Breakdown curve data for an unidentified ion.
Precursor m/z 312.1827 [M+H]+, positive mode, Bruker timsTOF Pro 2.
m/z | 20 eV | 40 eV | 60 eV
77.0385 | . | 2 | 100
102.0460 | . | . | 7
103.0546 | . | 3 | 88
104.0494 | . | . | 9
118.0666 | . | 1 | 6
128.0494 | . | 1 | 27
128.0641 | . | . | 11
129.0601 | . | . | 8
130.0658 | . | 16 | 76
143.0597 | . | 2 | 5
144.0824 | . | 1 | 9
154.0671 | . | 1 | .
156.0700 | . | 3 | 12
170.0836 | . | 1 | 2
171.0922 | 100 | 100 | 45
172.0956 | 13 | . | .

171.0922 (C11H11N2+) is most intense at low collision energy but is overtaken by 77.0385 (C6H5+) at high collision energy.
fragments	171.0922 C11H11N2+, 156.0700 C10H8N2+, 128.0494 C9H6N+, 77.0385 C6H5+
formula	C17H21N5O
smiles	Cc1nn(-c2ccccc2)cc1CNc1nnc(C(C)(C)C)o1
